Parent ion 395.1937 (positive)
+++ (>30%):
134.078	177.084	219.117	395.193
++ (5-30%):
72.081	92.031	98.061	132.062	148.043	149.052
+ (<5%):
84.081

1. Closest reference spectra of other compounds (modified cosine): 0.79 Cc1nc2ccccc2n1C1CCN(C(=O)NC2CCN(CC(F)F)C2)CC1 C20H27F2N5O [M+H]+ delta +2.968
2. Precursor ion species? [M+H]+
3. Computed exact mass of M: 394.1850
4. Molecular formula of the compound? C16H28F2N4O3S
5. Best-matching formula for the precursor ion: C16H29F2N4O3S+
6. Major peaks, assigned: 219.117 C9H19N2O2S+; 177.084 C7H11F2N2O+; 134.078 C6H10F2N+
7. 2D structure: O=C(NC1CCN(CC(F)F)C1)N1CCC(S(=O)(=O)N2CCCC2)CC1
8. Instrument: Bruker timsTOF Pro 2
9. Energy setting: stepped 20/40/60 eV
